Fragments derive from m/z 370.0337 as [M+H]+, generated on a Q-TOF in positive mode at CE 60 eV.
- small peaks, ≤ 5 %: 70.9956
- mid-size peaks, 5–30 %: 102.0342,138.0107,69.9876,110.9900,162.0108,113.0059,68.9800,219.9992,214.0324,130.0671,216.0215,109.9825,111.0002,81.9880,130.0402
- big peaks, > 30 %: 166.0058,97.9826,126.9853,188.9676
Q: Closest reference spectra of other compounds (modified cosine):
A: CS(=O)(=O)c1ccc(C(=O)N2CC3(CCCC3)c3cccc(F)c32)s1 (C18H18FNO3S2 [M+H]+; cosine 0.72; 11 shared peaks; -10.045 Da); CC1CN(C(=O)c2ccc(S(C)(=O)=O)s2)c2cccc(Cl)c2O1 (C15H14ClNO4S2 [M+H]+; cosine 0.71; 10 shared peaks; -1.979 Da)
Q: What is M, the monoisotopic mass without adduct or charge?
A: 369.0260
Q: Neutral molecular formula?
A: C16H16ClNO3S2
Q: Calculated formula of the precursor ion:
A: C16H17ClNO3S2+
Q: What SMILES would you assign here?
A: CS(=O)(=O)c1ccc(C(=O)N2CCCCc3cc(Cl)ccc32)s1
Q: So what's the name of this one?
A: 7-chloro-1-(5-methanesulfonylthiophene-2-carbonyl)-2,3,4,5-tetrahydro-1H-1-benzazepine
